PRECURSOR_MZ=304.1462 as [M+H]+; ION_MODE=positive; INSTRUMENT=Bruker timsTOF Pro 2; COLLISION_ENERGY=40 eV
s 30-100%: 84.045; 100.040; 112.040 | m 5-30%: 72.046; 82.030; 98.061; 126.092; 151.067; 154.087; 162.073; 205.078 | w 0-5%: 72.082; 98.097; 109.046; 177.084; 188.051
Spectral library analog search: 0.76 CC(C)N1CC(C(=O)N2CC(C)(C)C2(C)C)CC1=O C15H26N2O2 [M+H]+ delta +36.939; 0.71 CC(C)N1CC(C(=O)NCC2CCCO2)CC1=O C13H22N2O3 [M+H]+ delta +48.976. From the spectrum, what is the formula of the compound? C16H18FN3O2. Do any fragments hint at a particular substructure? 109.046 = fluorobenzyl. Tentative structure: Cc1cc(-c2noc(CCC(=O)N3CC(C)C3)n2)ccc1F. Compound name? 3-[3-(4-fluoro-3-methylphenyl)-1,2,4-oxadiazol-5-yl]-1-(3-methylazetidin-1-yl)propan-1-one.
